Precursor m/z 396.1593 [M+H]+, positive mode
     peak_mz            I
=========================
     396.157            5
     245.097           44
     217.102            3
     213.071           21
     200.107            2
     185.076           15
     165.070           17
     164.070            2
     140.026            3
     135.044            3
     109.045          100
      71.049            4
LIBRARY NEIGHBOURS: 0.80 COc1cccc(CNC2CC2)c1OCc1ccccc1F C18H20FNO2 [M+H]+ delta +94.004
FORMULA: C23H22FNO4
SMILES: COc1cccc(CNCc2ccc(C(=O)O)cc2)c1OCc1ccccc1F
INSTRUMENT: Orbitrap ID-X
COLLISION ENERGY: merged NCE 20/30/60
